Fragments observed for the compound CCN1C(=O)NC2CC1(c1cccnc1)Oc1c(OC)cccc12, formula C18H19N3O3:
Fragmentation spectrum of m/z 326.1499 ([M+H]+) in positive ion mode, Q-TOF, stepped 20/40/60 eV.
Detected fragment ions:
(78.0343 | 5)
(104.0503 | 21)
(105.0460 | 21)
(131.0614 | 5)
(133.0767 | 8)
(178.0506 | 5)
(196.0763 | 8)
(225.0790 | 11)
(240.1023 | 57)
(283.1444 | 5)
(326.1505 | 100)
